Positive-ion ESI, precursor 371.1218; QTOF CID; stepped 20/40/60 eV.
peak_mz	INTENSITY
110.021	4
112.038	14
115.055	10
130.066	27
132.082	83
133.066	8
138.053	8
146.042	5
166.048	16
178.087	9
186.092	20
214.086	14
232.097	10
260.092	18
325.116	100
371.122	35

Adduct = [M+H]+
Neutral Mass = 370.1140
Formula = C17H17F3N2O4
Fragments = 325.116 C16H16F3N2O2+; 260.092 C14H14NO4+; 214.086 C13H12NO2+; 166.048 C6H7F3NO+; 130.066 C6H9FNO+
Rdbe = 9
Smiles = O=C(O)C1CN(C(=O)C2CC(=O)N(CC(F)(F)F)C2)Cc2ccccc21
